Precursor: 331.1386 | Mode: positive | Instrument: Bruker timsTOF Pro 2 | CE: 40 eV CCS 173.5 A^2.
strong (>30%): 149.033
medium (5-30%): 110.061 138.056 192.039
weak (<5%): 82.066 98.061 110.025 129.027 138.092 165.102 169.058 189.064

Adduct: [M+H]+
Formula: C14H17F3N4O2
Groups: amide, imidazole, trifluoromethyl
Smiles: O=C(NCc1nc(C(F)(F)F)c[nH]1)C1(C(=O)NC2CC2)CCC1
